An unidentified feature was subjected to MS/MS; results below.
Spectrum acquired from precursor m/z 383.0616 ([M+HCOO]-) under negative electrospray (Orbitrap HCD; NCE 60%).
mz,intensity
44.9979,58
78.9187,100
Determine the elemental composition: C15H19BrN2O2. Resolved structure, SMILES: C1(NC(=O)c2cccc(Br)c2)CN(C2CCOCC2)C1. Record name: 3-bromo-N-[1-(oxan-4-yl)azetidin-3-yl]benzamide.
